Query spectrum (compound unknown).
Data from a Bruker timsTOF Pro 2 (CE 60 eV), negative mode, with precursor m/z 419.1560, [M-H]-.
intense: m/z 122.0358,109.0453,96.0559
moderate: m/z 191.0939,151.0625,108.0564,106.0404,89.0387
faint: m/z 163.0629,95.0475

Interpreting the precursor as [M-H]- gives M = 419.1560 + 1.0073, i.e. 420.1633 Da.
Formula: C20H25FN4O3S, +0.3 ppm, RDBE 10 (one of 178 candidates at 10 ppm).
With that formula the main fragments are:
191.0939 C9H11N4O-, loss of C11H13FO2S
122.0358 C5H4N3O-, loss of C15H20FNO2S
109.0453 C7H6F-, loss of C13H18N4O3S
108.0564 C5H6N3-, loss of C15H18FNO3S
106.0404 C5H4N3-, loss of C15H20FNO3S
96.0559 C4H6N3-, loss of C16H18FNO3S
89.0387 C7H5-, loss of C13H19FN4O3S
Q: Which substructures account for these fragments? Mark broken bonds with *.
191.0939 *N(CC(=O)Nc1cc(C)nn1*)C1CC1
122.0358 *C(=O)Nc1cc(C)nn1*
109.0453 *Cc1cccc(F)c1
96.0559 *Nc1cc(C)nn1*
The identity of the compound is Cc1cc(NC(=O)CN(Cc2cccc(F)c2)C2CC2)n(C2CCS(=O)(=O)C2)n1, formula C20H25FN4O3S.
